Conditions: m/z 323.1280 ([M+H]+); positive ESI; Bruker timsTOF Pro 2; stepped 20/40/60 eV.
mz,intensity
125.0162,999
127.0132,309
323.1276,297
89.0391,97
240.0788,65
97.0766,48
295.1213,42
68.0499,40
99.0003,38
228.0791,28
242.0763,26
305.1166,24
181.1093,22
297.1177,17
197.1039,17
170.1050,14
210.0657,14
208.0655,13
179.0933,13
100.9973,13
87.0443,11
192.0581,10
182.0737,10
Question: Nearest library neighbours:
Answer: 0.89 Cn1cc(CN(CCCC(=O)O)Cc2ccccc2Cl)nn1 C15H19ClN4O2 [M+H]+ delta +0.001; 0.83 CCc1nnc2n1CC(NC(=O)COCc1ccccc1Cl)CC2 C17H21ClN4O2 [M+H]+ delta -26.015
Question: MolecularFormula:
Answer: C15H19ClN4O2
Question: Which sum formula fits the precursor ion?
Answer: C15H20ClN4O2+
Question: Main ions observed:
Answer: 240.0788 C12H15ClNO2+; 125.0162 C7H6Cl+; 89.0391 C7H5+
Question: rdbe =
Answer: 8
Question: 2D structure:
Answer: C(c1cn(C)nn1)N(CCCC(=O)O)Cc1ccc(Cl)cc1
